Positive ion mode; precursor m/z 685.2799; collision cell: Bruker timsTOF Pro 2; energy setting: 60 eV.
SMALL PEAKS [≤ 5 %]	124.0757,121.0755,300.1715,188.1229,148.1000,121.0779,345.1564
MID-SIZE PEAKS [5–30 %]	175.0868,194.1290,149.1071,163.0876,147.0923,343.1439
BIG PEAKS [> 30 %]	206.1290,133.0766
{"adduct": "[2M+H]+", "formula": "C14H22N4O4S", "fragments": "206.1290 C11H16N3O+; 194.1290 C10H16N3O+; 175.0868 C10H11N2O+; 149.1071 C9H13N2+; 133.0766 C8H9N2+", "smiles": "CN1C(=O)CCC(CNS(=O)(=O)C2COC2)C1c1cnn(C)c1"}
